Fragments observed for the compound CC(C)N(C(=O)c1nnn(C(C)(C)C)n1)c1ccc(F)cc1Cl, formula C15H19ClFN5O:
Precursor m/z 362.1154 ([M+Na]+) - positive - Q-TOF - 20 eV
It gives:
208.030 = 56 [C9H9ClFNNa+]
233.076 = 31
243.076 = 41
249.032 = 36
278.048 = 420
306.054 = 910 [C11H11ClFN5NaO+]
362.116 = 999 [C15H19ClFN5NaO+]
